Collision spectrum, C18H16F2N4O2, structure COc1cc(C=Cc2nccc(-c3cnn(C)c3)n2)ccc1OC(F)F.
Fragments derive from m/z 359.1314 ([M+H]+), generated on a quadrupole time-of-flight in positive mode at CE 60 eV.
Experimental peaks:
107.0613:36 248.1067:23 249.1143:100 250.1123:14 275.0944:13 277.1097:20 293.1048:14[C16H13N4O2+] 295.1000:11
